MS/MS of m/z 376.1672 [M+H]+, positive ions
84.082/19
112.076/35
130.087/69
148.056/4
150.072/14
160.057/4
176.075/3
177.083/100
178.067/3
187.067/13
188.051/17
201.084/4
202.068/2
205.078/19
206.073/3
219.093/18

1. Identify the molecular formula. C19H22FN3O4
2. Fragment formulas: 177.083 C10H10FN2+, 130.087 C6H12NO2+, 112.076 C6H10NO+
3. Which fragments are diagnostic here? 84.082 = tetrahydropyridinium (piperidine type)
4. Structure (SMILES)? O=C(C(Cc1c[nH]c2cc(F)ccc12)NC(C)=O)N1CCCC(C(=O)O)C1
5. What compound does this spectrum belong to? 1-[2-acetamido-3-(6-fluoro-1H-indol-3-yl)propanoyl]piperidine-3-carboxylic acid
6. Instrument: Bruker timsTOF Pro 2
7. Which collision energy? 40 eV
8. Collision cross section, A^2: 184.1
